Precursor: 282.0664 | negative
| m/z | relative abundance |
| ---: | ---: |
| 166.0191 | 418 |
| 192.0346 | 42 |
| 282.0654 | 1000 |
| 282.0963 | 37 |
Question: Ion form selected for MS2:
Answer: [M-H]-
Question: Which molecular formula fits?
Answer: C10H13N5O3S
Question: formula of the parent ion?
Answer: C10H12N5O3S-
Question: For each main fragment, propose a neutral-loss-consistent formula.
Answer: 192.0346 C7H6N5S-, 166.0191 C5H4N5S-
Question: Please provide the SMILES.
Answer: Nc1nc(S)c2ncn(C3CC(O)C(CO)O3)c2n1
Question: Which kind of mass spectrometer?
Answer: Orbitrap ID-X
Question: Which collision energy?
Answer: NCE 20
